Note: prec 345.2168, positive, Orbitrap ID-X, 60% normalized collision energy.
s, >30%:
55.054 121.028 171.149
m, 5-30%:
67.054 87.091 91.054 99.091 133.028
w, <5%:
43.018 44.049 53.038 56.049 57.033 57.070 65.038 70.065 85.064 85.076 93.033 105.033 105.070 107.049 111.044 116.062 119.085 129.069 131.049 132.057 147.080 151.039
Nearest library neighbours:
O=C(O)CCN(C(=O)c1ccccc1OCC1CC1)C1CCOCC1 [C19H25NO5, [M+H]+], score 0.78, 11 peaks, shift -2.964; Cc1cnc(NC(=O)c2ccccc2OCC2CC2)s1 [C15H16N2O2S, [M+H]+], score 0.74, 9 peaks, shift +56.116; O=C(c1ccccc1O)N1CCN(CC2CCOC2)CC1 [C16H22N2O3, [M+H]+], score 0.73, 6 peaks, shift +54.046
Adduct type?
[M+H]+
Give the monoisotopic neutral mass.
344.2100
Which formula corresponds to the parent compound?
C20H28N2O3
Which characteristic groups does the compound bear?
amide; tertiary amine; benzene ring; piperazine
Give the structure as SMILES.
C1COCCC1N1CCN(C(=O)c2ccccc2OCC2CC2)CC1
